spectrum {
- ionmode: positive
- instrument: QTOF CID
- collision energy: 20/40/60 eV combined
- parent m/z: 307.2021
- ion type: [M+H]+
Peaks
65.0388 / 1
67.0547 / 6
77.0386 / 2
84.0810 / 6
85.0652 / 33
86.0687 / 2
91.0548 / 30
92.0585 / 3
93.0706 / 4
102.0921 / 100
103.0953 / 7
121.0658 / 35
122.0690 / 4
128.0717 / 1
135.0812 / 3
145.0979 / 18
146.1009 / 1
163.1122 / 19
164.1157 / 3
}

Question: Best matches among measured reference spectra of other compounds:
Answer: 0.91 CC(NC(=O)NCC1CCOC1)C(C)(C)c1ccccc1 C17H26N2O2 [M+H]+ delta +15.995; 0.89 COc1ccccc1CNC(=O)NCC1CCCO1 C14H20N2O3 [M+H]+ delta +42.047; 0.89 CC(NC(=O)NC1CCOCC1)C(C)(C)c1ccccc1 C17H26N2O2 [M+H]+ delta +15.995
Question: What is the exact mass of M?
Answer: 306.1943
Question: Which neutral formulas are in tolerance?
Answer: C17H26N2O3 (+1.6 ppm), C14H27FN2O4 (-2.2 ppm), C15H23FN6 (-6.5 ppm); 14 CHNOPSFCl formulas within 10 ppm
Question: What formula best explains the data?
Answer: C17H26N2O3
Question: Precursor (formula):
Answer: C17H27N2O3+
Question: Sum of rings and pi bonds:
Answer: 6
Question: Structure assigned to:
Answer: 1-[1-(2-methoxyphenyl)-2-methylpropan-2-yl]-3-[(oxolan-2-yl)methyl]urea
Question: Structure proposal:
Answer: C(C)(C)(Cc1ccccc1OC)NC(=O)NCC1CCCO1
